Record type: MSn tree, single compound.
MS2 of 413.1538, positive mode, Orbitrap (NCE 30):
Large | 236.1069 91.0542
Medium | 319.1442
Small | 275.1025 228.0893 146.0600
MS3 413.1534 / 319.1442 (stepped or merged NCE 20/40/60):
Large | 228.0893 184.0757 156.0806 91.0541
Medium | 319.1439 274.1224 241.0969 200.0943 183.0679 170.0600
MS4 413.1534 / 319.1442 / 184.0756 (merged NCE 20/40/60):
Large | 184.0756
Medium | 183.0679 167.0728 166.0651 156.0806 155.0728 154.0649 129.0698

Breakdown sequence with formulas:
C22H25N2O4S+, minus C2H6O2S gives C20H19N2O2+
1. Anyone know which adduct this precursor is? [M+H]+
2. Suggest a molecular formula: C22H24N2O4S
3. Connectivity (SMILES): CSCCC(NC(=O)Cn1ccc2cc(OCc3ccccc3)ccc21)C(=O)O
